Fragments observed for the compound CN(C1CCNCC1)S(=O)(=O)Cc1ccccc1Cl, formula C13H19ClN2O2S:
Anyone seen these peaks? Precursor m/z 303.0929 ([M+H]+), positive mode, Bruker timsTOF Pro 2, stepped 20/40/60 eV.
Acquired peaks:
+++ (above 30% of base peak): 84.0816 / 125.0158 | ++ (5-30%): 89.0394 / 239.1317 / 303.0934 | + (below 5%): 82.0660 / 99.0003 / 156.0578 / 208.0893
